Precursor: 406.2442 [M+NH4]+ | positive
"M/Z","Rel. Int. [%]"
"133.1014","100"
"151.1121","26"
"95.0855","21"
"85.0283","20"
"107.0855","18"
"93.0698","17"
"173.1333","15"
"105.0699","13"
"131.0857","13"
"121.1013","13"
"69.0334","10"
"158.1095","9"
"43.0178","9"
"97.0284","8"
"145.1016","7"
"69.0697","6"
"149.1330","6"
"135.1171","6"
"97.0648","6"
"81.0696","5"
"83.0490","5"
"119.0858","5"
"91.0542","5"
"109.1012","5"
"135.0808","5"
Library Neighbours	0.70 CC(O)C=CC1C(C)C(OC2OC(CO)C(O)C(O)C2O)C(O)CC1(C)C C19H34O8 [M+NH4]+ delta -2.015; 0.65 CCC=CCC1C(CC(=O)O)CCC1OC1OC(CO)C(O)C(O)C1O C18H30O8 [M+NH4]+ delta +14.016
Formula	C19H32O8
Fragments	173.1333 C13H17+; 151.1121 C10H15O+; 133.1014 C10H13+; 107.0855 C8H11+; 105.0699 C8H9+; 95.0855 C7H11+; 93.0698 C7H9+; 85.0283 C4H5O2+
Class	Prenol lipids / Terpene glycosides
Smiles	CC(=O)CCC1=C(C)C(OC2OC(CO)C(O)C(O)C2O)C(O)CC1(C)C
Instrument	Orbitrap ID-X
Collision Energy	NCE 60%
